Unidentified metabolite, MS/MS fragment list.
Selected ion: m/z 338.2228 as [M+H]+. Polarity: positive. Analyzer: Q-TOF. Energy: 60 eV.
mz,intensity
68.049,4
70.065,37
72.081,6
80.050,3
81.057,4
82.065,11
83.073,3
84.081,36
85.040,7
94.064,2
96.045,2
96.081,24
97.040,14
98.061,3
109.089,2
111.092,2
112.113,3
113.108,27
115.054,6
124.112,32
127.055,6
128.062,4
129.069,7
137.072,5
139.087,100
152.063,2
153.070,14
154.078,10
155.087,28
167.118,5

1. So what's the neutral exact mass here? 337.2154
2. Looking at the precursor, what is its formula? C21H28N3O+
3. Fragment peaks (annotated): 139.087 C7H11N2O+, 84.081 C5H10N+, 70.065 C4H8N+
4. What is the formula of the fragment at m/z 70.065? C4H8N+
5. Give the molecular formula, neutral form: C21H27N3O
6. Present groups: tertiary amine; urea; benzene ring; pyrrolidine
7. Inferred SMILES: O=C(NCCc1cccc2ccccc12)N1CCC(N2CCCC2)C1
8. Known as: N-[2-(naphthalen-1-yl)ethyl]-[1,3'-bipyrrolidine]-1'-carboxamide
